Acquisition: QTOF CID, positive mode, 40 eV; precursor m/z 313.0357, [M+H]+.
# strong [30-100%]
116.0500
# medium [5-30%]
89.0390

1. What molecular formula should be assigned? C14H8ClF3N2O
2. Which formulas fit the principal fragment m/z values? 116.0500 C8H6N+, 89.0390 C7H5+
3. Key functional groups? nitrile; benzene ring; pyridine; trifluoromethyl; aryl chloride
4. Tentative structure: N#Cc1ccc(Cn2cc(C(F)(F)F)cc(Cl)c2=O)cc1
5. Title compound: 4-{[3-chloro-2-oxo-5-(trifluoromethyl)-1,2-dihydropyridin-1-yl]methyl}benzonitrile
